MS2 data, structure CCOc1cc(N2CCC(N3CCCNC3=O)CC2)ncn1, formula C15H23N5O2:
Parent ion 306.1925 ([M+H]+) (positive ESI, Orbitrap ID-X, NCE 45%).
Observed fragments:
57.0447 6
84.0808 10
101.0709 10
124.0506 100
134.0601 4
139.0867 12
150.0663 11
151.0868 4
152.0819 47
167.1181 9
178.0977 77
206.1290 21
